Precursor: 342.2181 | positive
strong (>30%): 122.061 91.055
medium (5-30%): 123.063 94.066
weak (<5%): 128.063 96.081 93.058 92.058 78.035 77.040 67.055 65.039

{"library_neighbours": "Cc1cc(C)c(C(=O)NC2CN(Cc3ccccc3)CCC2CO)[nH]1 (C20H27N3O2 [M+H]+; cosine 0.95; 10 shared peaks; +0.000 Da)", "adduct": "[M+H]+", "formula": "C20H27N3O2", "precursor_ion": "C20H28N3O2+", "fragments": "122.061 C7H8NO+; 94.066 C6H8N+; 91.055 C7H7+", "smiles": "Cc1ccc(C(=O)NC2CN(Cc3ccccc3)CCC2CO)n1C", "name": "N-[1-benzyl-4-(hydroxymethyl)piperidin-3-yl]-1,5-dimethyl-1H-pyrrole-2-carboxamide", "instrument": "Bruker timsTOF Pro 2", "collision_energy": "60 eV", "ccs": "190.7"}
